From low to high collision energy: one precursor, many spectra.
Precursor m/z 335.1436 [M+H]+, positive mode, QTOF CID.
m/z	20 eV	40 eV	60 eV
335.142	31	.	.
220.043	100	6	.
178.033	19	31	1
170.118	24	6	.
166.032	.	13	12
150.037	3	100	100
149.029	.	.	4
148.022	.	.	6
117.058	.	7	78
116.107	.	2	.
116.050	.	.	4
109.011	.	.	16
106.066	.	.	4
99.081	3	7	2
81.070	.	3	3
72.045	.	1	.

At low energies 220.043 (C11H10NO2S+) dominates the spectrum; 150.037 (C8H8NS+) does so at high energies.
FRAGMENTS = 220.043 C11H10NO2S+; 178.033 C9H8NOS+; 170.118 C9H16NO2+; 166.032 C8H8NOS+; 150.037 C8H8NS+; 117.058 C8H7N+; 109.011 C6H5S+
FORMULA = C17H22N2O3S
SMILES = CC(NC(=O)CCN1C(=O)CSc2ccccc21)C1CCCO1
